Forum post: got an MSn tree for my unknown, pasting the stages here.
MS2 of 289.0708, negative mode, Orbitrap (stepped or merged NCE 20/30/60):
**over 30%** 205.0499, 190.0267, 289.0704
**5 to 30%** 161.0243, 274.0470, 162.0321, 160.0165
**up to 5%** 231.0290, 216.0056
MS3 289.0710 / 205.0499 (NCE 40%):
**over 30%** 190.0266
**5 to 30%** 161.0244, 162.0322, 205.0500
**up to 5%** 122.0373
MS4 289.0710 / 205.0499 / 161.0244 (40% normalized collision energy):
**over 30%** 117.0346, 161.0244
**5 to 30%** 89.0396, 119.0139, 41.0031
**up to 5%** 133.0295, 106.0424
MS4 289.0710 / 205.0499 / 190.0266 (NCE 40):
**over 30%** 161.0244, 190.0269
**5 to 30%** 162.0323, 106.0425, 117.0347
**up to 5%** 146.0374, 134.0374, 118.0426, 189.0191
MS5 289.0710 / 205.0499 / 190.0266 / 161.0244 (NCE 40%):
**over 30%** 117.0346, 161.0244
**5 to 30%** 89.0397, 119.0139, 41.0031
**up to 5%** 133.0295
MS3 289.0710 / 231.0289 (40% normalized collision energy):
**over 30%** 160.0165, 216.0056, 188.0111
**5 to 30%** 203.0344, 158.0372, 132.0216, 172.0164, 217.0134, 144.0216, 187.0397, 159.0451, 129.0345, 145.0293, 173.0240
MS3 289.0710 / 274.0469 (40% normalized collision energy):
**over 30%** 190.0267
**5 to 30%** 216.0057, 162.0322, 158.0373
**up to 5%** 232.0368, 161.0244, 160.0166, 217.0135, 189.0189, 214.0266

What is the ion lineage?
C15H13O6-, minus C4H4O2 gives C11H9O4-, minus C2H4O gives C9H5O3-
C15H13O6-, minus C4H4O2 gives C11H9O4-, minus CH3 gives C10H6O4-, minus CHO gives C9H5O3-
C15H13O6-, minus C3H6O gives C12H7O5-
C15H13O6-, minus CH3 gives C14H10O6-
adduct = [M-H]-
formula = C15H14O6
smiles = COc1cc(O)cc2cc3c(c(O)c12)C(=O)CC(C)(O)O3
name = O8-Demethylfonsecin B
